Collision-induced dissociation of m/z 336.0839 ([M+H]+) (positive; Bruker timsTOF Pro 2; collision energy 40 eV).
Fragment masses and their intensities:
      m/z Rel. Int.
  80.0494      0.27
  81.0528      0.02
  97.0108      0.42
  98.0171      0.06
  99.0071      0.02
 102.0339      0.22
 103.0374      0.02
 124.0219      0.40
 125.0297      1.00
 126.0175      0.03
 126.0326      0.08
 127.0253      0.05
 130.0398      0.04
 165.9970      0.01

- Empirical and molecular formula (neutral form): C15H17N3O2S2
- 2D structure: CN(C)C(CNS(=O)(=O)c1ccc(C#N)cc1)c1cccs1
